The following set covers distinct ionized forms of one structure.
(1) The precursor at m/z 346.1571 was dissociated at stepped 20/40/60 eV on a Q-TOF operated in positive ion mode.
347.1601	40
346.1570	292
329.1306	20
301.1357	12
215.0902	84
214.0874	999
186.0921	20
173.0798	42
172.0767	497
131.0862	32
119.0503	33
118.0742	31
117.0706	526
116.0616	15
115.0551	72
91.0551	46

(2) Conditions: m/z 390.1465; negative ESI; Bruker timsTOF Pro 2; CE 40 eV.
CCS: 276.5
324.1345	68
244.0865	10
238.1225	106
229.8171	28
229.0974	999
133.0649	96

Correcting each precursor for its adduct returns 345.1498 from 346.1571 as [M+H]+; 345.1483 from 390.1465 as [M+HCOO]-.
MolecularFormula:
C18H20FN3O3
Which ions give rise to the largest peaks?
from the [M+HCOO]- precursor, 324.1345 C18H18N3O3-, 229.0974 C13H13N2O2-
Structural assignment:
NC(=O)C1CC(F)CN1C(=O)CCc1ncc(-c2ccc(C)cc2)o1
